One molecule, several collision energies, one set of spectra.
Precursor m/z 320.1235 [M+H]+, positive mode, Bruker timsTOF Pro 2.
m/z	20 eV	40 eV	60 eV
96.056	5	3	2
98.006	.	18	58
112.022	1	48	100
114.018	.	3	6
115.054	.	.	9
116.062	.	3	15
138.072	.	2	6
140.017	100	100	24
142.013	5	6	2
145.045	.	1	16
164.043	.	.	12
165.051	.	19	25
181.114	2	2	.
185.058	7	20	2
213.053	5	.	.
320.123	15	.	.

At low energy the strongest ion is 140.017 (C6H6NOS+), but at high energy 112.022 (C5H6NS+) outgrows it.
1. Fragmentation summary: 145.045 C10H6F+, 140.017 C6H6NOS+, 112.022 C5H6NS+, 98.006 C4H4NS+
2. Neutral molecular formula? C16H18FN3OS
3. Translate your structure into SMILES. O=C(CCc1nccs1)N1CCN(c2ccccc2F)CC1
4. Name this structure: 1-[4-(2-fluorophenyl)piperazin-1-yl]-3-(1,3-thiazol-2-yl)propan-1-one
